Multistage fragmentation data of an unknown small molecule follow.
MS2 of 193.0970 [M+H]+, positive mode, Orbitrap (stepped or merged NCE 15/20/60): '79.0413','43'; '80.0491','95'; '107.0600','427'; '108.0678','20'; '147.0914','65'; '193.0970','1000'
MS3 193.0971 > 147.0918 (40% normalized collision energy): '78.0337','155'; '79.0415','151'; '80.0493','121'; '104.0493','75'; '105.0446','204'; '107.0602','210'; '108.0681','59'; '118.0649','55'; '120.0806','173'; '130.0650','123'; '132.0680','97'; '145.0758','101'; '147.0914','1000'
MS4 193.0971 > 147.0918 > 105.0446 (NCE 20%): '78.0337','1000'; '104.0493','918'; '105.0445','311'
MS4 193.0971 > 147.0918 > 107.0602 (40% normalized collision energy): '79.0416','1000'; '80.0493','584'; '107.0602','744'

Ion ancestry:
C10H13N2O2+ -(CH2O2)-> C9H11N2+ -(C3H6)-> C6H5N2+
C10H13N2O2+ -(CH2O2)-> C9H11N2+ -(C3H4)-> C6H7N2+
FORMULA	C10H12N2O2
SMILES	O=C(O)C1CCN(c2ccncc2)C1
